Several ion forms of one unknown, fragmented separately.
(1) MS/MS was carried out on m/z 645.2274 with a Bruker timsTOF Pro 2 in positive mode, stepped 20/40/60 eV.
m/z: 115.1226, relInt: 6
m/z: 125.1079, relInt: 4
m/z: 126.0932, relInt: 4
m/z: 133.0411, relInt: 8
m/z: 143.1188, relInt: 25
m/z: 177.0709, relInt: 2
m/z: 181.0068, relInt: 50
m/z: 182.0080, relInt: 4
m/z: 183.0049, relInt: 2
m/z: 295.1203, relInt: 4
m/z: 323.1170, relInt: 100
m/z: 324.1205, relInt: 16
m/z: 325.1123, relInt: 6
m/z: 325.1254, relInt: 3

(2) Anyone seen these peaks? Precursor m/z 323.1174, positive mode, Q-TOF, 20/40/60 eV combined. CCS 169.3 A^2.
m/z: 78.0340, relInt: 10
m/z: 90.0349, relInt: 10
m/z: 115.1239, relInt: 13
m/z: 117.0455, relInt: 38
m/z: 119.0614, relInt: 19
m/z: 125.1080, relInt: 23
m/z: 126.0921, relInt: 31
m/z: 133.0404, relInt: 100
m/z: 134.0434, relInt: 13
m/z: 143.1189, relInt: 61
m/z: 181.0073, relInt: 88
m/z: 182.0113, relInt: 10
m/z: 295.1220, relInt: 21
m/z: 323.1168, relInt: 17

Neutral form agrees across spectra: 322.1101 from 645.2274 as [2M+H]+, 322.1101 from 323.1174 as [M+H]+.
Which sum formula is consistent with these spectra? C14H18N4O3S
Write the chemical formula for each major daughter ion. from the [2M+H]+ precursor, 323.1170 C14H19N4O3S+, 181.0068 C7H5N2O2S+, 143.1188 C7H15N2O+, 126.0932 C7H12NO+, 115.1226 C6H15N2+
Assigned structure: CN1CCN(S(=O)(=O)c2c[nH]c3ncccc23)C(C)(C)C1=O
